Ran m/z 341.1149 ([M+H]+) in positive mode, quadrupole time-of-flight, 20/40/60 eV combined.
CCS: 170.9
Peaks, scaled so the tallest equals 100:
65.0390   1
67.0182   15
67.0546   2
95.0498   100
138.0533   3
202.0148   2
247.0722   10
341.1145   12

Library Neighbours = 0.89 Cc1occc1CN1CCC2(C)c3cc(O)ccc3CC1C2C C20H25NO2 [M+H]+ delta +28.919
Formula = C13H19F3N2O3S
Fragments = 247.0722 C7H14F3N2O2S+; 67.0182 C4H3O+
Smiles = CN(C)S(=O)(=O)C1CN(C(=O)C=C2CCC2)CC1C(F)(F)F
